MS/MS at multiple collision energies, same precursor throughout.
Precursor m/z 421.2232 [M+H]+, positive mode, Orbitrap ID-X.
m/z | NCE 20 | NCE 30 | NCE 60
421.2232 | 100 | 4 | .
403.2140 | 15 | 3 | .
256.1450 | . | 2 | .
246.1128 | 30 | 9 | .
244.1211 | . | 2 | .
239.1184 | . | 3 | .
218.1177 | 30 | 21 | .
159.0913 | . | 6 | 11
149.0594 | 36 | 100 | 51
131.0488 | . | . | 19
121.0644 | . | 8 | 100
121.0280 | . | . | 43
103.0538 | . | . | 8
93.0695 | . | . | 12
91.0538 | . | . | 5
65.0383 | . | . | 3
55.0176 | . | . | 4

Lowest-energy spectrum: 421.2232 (C24H29N4O3+) on top. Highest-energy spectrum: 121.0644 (C8H9O+) on top.
1. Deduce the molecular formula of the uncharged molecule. C24H28N4O3
2. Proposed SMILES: CCOc1ccccc1C(=O)N1CCCC1C(=O)NCc1nc2ccccc2n1CC
